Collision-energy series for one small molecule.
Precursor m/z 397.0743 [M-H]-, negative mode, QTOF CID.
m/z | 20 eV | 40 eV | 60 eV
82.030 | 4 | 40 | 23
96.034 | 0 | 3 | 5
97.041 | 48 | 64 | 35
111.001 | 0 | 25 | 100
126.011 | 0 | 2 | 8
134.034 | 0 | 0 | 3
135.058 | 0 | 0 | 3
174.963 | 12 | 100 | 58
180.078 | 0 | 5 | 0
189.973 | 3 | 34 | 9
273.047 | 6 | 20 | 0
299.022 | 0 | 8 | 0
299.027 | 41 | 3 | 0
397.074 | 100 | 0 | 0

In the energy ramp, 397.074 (C16H18ClN4O4S-) starts as the base peak and 111.001 (C6H4Cl-) ends as it.
Question: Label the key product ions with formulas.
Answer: 299.027 C12H12ClN2O3S-, 273.047 C11H14ClN2O2S-, 189.973 C6H5ClNO2S-, 174.963 C6H4ClO2S-, 111.001 C6H4Cl-, 97.041 C4H5N2O-, 82.030 C4H4NO-
Question: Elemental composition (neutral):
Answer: C16H19ClN4O4S
Question: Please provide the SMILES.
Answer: O=C(CN1CCN(S(=O)(=O)c2ccc(Cl)cc2)CC1)Nc1cc(C)on1
